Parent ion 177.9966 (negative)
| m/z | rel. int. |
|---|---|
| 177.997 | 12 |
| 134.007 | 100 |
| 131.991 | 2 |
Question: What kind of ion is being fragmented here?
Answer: [M-H]-
Question: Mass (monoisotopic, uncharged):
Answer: 179.0041
Question: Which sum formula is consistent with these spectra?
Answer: C8H5NO2S
Question: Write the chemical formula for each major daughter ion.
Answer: 134.007 C7H4NS-
Question: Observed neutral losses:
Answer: CO2 (carbon dioxide) to 134.007
Question: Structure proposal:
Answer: O=C(O)c1ccc2cnsc2c1
Question: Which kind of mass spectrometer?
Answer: Orbitrap ID-X
Question: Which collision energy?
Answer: NCE 20
